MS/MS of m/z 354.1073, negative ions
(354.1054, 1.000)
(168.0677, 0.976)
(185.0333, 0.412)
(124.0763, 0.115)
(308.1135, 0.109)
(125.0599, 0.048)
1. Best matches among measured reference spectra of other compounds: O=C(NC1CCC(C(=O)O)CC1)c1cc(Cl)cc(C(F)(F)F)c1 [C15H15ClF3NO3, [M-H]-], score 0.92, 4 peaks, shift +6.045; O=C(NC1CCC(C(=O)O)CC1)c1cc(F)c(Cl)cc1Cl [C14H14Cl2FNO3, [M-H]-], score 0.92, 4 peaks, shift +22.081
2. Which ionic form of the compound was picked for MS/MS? [M-H]-
3. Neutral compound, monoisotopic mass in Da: 355.1144
4. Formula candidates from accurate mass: C16H16F3N3O3 (+0.6 ppm), C12H20F6NO2P (+2.8 ppm), C18H17N3O5 (-6.3 ppm), C18H23ClFNOS (-7.6 ppm); 87 CHNOPSFCl formulas within 10 ppm
5. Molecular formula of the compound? C16H16F3N3O3
6. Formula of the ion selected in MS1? C16H15F3N3O3-
7. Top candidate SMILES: O=C(NC1CCC(C(=O)O)CC1)c1c(C(F)(F)F)nc2ccccn12
8. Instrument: Bruker timsTOF Pro 2
9. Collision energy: 20 eV
10. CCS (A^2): 182.9
